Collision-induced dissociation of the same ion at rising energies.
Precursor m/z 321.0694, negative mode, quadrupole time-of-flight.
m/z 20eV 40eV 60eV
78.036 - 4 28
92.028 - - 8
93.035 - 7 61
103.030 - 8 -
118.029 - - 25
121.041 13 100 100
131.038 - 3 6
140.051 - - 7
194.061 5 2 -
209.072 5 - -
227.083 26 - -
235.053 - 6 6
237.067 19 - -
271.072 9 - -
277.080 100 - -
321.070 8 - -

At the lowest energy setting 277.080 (C14H11F2N2O2-) is the base peak; at the highest, 121.041 (C6H5N2O-) is.
adduct	[M-H]-
formula	C15H12F2N2O4
smiles	O=C(NCc1ccccc1OC(F)F)c1ccc(C(=O)O)nc1
